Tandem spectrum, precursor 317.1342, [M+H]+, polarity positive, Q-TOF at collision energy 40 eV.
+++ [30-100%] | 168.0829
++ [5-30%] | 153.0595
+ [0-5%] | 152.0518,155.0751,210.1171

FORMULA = C14H21FN2O3S
GROUPS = methoxy, aniline nitrogen, sulfonamide, benzene ring, piperazine, aryl fluoride
SMILES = CCCS(=O)(=O)N1CCN(c2ccc(F)cc2OC)CC1
